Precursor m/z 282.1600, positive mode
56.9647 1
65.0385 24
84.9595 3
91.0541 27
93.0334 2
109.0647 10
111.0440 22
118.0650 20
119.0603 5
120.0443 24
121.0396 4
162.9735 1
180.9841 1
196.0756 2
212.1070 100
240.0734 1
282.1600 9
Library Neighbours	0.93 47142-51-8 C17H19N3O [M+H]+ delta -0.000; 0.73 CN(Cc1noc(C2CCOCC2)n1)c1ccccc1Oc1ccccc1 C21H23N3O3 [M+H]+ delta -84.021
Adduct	[M+H]+
Neutral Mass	281.1528
Candidate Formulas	C17H19N3O (-0.3 ppm), C7H17F2N9O (+1.1 ppm), C9H21ClFN7 (-1.3 ppm), C9H23N5O3S (+2.0 ppm), C12H19F4N3 (+4.3 ppm); 6 CHNOPSFCl formulas within 5 ppm
Formula	C17H19N3O
Precursor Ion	C17H20N3O+
Class	Amines
Groups	phenol; aniline nitrogen; benzene ring
Smiles	c1(N(CC2=NCCN2)c2cccc(O)c2)ccc(C)cc1
Name	phentolamine
Instrument	Orbitrap ID-X, MSn scans merged into one pseudo-MS2
Collision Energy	merged NCE 20/30/40/60
